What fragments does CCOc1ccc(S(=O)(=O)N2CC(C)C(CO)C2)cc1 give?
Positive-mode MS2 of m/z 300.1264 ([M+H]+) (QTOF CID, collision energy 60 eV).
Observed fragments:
77.039 999 C6H5+
91.055 591 C7H7+
109.029 461
81.033 261 C5H5O+
65.039 235 C5H5+
92.026 188 C6H4O+
96.081 152 C6H10N+
121.065 76 C8H9O+
CCS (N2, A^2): 167.1
